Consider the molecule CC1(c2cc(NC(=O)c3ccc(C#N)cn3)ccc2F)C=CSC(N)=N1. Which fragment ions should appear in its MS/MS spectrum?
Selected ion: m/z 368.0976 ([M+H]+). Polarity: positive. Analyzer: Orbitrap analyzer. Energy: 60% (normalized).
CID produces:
- over 30%: 121.0395 / 163.0555
- 5 to 30%: 149.0346 / 161.0637 / 173.0512 / 188.0511 / 202.0325 / 274.0785
